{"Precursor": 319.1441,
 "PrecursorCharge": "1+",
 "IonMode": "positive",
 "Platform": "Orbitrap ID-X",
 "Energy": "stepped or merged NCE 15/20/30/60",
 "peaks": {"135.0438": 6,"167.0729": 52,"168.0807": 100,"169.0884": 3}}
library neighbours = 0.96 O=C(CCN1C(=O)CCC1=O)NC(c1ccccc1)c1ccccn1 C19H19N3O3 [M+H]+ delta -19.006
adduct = [M+H]+
candidate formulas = C20H18N2O2 (0.0 ppm), C11H20FN6O2P (-0.4 ppm), C12H19F5N2O2 (+0.5 ppm), C9H21ClF2N6O2 (-4.5 ppm); 22 CHNOPSFCl formulas within 5 ppm
formula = C20H18N2O2
smiles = N(C(=O)c1ccc(OC)cc1)N(c1ccccc1)c1ccccc1
